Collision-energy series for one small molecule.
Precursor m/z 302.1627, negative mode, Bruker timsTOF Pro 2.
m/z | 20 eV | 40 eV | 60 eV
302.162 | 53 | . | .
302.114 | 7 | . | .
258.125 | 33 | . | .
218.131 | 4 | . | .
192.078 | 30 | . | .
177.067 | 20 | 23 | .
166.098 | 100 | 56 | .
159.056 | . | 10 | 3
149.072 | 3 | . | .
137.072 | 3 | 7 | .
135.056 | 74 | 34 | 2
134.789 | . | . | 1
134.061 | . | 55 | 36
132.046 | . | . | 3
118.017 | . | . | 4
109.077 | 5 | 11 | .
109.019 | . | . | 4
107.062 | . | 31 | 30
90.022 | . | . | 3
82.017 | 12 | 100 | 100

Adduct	[M-H]-
Fragments	192.078 C9H10N3O2-, 177.067 C9H9N2O2-, 166.098 C8H12N3O-, 159.056 C9H7N2O-, 135.056 C7H7N2O-, 134.061 C8H8NO-, 109.077 C6H9N2-, 107.062 C6H7N2-
Formula	C15H21N5O2
Smiles	C1CCC(Oc2cn[nH]c2)C1NC(=O)Cc1cc(C)nn1C
